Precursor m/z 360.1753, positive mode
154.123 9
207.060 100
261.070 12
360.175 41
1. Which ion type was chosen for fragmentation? [M+H]+
2. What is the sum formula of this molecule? C19H25N3O2S
3. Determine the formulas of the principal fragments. 261.070 C13H13N2O2S+; 207.060 C10H11N2OS+; 154.123 C9H16NO+
4. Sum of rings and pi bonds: 9
5. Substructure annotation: amide, methoxy, thioether, benzene ring, imidazole
6. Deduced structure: COc1cccc(-n2ccnc2SCCC(=O)NC2CCCCC2)c1
7. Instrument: Bruker timsTOF Pro 2
8. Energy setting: 20 eV
9. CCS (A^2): 195.1
